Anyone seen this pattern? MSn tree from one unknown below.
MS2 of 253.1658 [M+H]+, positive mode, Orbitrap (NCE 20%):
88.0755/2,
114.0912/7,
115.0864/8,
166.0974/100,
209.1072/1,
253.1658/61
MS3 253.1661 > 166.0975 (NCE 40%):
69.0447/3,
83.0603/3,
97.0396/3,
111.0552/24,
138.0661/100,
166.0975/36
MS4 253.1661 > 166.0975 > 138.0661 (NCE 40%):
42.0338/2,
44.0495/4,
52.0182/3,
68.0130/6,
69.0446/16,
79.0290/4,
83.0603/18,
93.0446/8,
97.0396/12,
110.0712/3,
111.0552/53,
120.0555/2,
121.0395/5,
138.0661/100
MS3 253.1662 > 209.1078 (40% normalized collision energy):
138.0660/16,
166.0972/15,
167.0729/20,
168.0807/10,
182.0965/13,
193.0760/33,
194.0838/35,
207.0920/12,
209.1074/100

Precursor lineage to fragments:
C12H21N4O2+ -(C4H9NO)-> C8H12N3O+ -(C2H4)-> C6H8N3O+
formula	C12H20N4O2
smiles	CCn1ccnc(N2CCN(CCO)CC2)c1=O
